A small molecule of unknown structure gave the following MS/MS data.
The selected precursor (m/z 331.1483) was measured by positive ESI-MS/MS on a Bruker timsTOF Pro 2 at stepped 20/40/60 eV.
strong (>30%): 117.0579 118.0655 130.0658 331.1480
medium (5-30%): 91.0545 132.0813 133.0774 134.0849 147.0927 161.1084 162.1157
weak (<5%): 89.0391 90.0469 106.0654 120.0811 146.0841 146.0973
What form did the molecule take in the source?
[M+H]+
Which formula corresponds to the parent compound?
C18H22N2O2S
Elucidated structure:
CCc1ccccc1S(=O)(=O)N1CCN(C)Cc2ccccc21
